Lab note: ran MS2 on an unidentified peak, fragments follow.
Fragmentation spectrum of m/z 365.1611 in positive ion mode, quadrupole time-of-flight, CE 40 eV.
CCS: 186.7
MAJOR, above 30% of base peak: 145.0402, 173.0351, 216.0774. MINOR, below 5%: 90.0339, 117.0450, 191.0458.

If [M+H]+ is correct, the neutral compound is 365.1611 - 1.0073 = 364.1538 Da.
Searched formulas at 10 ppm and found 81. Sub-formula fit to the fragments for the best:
C20H20N4O3 +0.8 ppm, 100%
C13H20N10OS -1.1 ppm, 100%
C17H21FN4O4 -2.4 ppm, 100%
C15H21ClN8O +3.1 ppm, 100%
C14H21N8O2P +3.6 ppm, 100%
Result: C20H20N4O3 (+0.8 ppm, RDBE 13). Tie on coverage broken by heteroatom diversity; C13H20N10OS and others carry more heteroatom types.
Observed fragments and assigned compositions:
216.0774 C11H10N3O2+, loss of C9H11NO
173.0351 C9H5N2O2+, loss of C11H16N2O
145.0402 C8H5N2O+, loss of C12H16N2O2
117.0450 C7H5N2+, loss of C13H16N2O3
Substructure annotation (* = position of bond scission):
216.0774 *CN(C)C(=O)c1n[nH]c(=O)c2ccccc12
173.0351 *C(=O)c1n[nH]c(=O)c2ccccc12
145.0402 *c1n[nH]c(=O)c2ccccc12
The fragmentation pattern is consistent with Cc1ccc(C)c(NC(=O)CN(C)C(=O)c2n[nH]c(=O)c3ccccc23)c1, formula C20H20N4O3.
